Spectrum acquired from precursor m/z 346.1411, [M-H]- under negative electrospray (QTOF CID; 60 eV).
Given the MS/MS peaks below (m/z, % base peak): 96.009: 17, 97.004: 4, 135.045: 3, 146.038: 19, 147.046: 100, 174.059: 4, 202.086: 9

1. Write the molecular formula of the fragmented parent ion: C17H20N3O5-
2. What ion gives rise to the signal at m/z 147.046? C9H7O2-
3. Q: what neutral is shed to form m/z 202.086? C5H8N2O3
4. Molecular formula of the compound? C17H21N3O5
5. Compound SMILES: COc1cc2c(cc1OC)CCN(C(=O)CC1NC(=O)NC1=O)CC2
